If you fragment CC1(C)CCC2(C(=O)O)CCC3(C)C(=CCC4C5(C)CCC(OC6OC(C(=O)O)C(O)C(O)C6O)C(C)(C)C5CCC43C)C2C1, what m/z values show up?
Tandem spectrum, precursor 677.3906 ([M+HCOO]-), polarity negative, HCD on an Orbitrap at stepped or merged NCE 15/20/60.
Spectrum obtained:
INTENSE [above 30% of base peak]	75.0081 85.0288 113.0237 631.3841
MODERATE [5-30%]	57.0340 71.0132 95.0131 455.3521
